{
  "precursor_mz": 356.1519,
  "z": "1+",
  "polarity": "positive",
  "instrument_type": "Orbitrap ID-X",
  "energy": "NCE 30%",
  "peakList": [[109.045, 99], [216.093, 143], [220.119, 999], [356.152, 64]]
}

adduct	[M+H]+
formula	C18H18FN5O2
diagnostic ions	109.045 = fluorobenzyl
groups	amide, benzene ring, pyrazole, pyrimidine, aryl fluoride
smiles	Cc1cc(NC(=O)Cc2ccc(F)cc2)n(-c2nc(=O)c(C)c(C)[nH]2)n1
